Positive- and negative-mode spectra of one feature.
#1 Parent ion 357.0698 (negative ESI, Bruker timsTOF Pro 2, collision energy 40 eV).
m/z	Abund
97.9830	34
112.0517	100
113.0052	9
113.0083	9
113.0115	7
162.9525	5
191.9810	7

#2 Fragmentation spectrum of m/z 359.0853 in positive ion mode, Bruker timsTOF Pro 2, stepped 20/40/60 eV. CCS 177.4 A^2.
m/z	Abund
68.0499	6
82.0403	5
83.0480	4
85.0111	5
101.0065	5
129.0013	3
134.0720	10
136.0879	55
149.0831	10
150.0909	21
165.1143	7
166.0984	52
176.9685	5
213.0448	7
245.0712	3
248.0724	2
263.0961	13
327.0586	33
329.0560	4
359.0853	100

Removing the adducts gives 358.0771 from 357.0698 as [M-H]-; 358.0780 from 359.0853 as [M+H]+.
1. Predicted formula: C13H18N4O4S2
2. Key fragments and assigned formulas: from the [M-H]- precursor, 191.9810 C5H6NO3S2-, 162.9525 C4H3O3S2-, 113.0052 C5H5OS-, 112.0517 C4H6N3O-
3. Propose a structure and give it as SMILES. COCc1nc2n(n1)CCCC2NS(=O)(=O)c1sccc1OC
